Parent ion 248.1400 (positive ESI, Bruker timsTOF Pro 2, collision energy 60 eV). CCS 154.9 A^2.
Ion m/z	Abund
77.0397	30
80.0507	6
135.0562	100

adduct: [M+H]+
formula: C13H17N3O2
rdbe: 7
smiles: O=C(c1n[nH]c2c1CCC2)N1CCOCC12CC2
name: 4-{1H,4H,5H,6H-cyclopenta[c]pyrazole-3-carbonyl}-7-oxa-4-azaspiro[2.5]octane
